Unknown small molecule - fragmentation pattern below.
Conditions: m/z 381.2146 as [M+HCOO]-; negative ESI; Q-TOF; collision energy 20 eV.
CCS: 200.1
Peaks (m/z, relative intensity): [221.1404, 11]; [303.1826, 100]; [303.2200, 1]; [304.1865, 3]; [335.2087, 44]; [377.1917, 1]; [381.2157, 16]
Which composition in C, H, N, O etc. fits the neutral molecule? C17H28N4O3
Tentative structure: COC(C)(C)CC(=O)N1CCC(CNC(=O)c2cnn(C)c2)CC1
Substance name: N-{[1-(3-methoxy-3-methylbutanoyl)piperidin-4-yl]methyl}-1-methyl-1H-pyrazole-4-carboxamide
